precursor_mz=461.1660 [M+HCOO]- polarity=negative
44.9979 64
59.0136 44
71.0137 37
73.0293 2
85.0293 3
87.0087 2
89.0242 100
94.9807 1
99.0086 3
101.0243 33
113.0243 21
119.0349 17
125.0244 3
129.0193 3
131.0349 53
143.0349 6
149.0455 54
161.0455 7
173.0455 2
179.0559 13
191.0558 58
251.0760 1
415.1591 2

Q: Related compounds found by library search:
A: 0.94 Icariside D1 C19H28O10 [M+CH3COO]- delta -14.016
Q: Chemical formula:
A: C19H28O10
Q: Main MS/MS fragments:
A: 191.0558 C7H11O6-; 89.0242 C3H5O3-; 44.9979 CHO2-
Q: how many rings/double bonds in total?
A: 6
Q: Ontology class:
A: Organooxygen compounds / Carbohydrates and carbohydrate conjugates
Q: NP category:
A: Shikimates and Phenylpropanoids > Phenylethanoids (C6-C2)
Q: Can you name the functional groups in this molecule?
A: alcohol, glycoside, benzene ring
Q: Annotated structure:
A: OC1COC(OCC2OC(OCCc3ccccc3)C(O)C(O)C2O)C(O)C1O
Q: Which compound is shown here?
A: 2-Phenylethyl beta-primeveroside
Q: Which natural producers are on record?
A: Rhodiola sacra, Rhodiola chrysanthemifolia, Helichrysum arenarium and 7 more
Q: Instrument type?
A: Orbitrap ID-X
Q: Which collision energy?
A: NCE 30%
